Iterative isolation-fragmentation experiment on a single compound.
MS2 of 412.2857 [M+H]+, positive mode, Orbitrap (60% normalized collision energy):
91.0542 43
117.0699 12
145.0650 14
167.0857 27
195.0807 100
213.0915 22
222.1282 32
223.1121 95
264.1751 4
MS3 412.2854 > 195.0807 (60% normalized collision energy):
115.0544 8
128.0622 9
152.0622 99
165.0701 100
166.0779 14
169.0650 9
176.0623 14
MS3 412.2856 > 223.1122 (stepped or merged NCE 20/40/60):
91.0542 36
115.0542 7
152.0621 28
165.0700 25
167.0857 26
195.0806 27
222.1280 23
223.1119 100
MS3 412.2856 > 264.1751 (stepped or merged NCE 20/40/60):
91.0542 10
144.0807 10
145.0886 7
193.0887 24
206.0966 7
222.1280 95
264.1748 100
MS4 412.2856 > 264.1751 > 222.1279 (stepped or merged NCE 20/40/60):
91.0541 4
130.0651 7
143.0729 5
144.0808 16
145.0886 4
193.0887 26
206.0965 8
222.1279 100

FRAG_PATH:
C26H38NO3+ -(C12H27NO2)-> C14H11O+
C26H38NO3+ -(C10H23NO2)-> C16H15O+
C26H38NO3+ -(C7H16O3)-> C19H22N+ -(C3H6)-> C16H16N+
Deduce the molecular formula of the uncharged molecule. C26H37NO3
Predicted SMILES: CC(C)C(=O)Oc1ccc(CO)cc1C(CCN(C(C)C)C(C)C)c1ccccc1
Name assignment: Fesoterodine
